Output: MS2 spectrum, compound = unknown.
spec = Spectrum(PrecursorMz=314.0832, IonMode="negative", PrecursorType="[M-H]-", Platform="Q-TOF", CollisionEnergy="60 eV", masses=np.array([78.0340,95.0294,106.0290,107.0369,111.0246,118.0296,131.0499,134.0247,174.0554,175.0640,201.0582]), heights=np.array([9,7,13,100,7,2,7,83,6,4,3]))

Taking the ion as [M-H]-, the neutral mass is 314.0832 + 1.0073 = 315.0905 Da.
formula_candidates=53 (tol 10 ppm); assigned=C17H14FNO4; error=-0.7 ppm; rdbe=11
Interpretation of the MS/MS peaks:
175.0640 C10H9NO2-, loss of C7H4FO2
174.0554 C10H8NO2-, loss of C7H5FO2
134.0247 C7H4NO2-, loss of C10H9FO2
111.0246 C6H4FO-, loss of C11H9NO3
106.0290 C6H4NO-, loss of C11H9FO3
95.0294 C6H4F-, loss of C11H9NO4
78.0340 C5H4N-, loss of C12H9FO4
Rough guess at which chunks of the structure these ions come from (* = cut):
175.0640 *Oc1ccc(NC(=O)C2(*)CC2)cc1
174.0554 *Oc1ccc(NC(=O)C2(*)CC2)cc1
134.0247 *Oc1ccc(NC(*)=O)cc1
111.0246 *Oc1cccc(F)c1
These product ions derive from O=C(O)C1(C(=O)Nc2ccc(Oc3cccc(F)c3)cc2)CC1, molecular formula C17H14FNO4.
